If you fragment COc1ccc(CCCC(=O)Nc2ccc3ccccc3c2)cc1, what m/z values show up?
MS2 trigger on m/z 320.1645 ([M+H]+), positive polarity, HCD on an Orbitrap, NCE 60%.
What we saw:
Dominant (over 30%): 144.081 [C10H10N+], 121.065 [C8H9O+]
Intermediate (5 to 30%): 159.080 [C11H11O+], 144.057 [C10H8O+], 143.073 [C10H9N+], 142.065 [C10H8N+], 135.080 [C9H11O+]
Minor (up to 5%): 177.091 [C11H13O2+], 149.096 [C10H13O+], 145.065 [C10H9O+], 117.070 [C9H9+], 115.054 [C9H7+], 105.070 [C8H9+], 91.054 [C7H7+]
